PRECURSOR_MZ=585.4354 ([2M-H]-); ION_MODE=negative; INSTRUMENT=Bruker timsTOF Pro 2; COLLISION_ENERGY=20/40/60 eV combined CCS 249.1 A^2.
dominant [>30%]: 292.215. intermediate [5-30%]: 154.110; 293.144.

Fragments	292.215 C15H26N5O-, 154.110 C6H12N5-
Formula	C15H27N5O
Smiles	CC(C)N(CCc1nn[nH]n1)C(=O)C1CCCCCCC1
Name	N-(propan-2-yl)-N-[2-(2H-1,2,3,4-tetrazol-5-yl)ethyl]cyclooctanecarboxamide
